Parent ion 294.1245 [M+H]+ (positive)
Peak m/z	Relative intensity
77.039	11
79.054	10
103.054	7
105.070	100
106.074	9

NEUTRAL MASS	293.1164
CANDIDATE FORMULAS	C10H15N9S (+0.4 ppm), C17H15N3O2 (+2.7 ppm), C11H17F2N3O4 (-5.1 ppm), C12H21FNO4P (-6.8 ppm); 27 CHNOPSFCl formulas within 10 ppm
FORMULA	C17H15N3O2
SMILES	Cc1cccc(CNC(=O)c2nc3ccccc3c(=O)[nH]2)c1
INSTRUMENT	Bruker timsTOF Pro 2
COLLISION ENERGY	40 eV
CCS	174.8
